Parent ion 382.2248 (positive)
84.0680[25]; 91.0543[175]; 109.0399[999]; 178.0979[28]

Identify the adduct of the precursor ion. [M+H]+
Based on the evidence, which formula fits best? C21H27N5O2
rdbe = 11
Groups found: amide; lactam; tertiary amine; benzene ring; piperazine; pyrazole
Predicted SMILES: Cn1cc(C(=O)N2CCN(C3CCCN(Cc4ccccc4)C3=O)CC2)cn1
Instrument: Bruker timsTOF Pro 2
Collision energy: 60 eV
CCS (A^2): 200.5
